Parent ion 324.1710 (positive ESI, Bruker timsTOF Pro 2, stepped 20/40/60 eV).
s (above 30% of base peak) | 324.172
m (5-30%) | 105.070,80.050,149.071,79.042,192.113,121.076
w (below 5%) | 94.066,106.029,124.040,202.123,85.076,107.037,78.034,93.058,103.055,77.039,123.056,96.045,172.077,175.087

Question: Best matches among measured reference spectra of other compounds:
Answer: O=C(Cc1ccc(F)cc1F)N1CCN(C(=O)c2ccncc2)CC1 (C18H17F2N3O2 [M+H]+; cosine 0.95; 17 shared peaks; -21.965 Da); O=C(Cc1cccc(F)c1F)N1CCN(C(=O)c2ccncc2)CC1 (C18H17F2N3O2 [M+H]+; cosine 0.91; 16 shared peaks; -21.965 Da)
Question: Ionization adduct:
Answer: [M+H]+
Question: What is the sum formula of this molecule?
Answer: C19H21N3O2
Question: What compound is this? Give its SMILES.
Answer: Cc1ccccc1CC(=O)N1CCN(C(=O)c2ccncc2)CC1
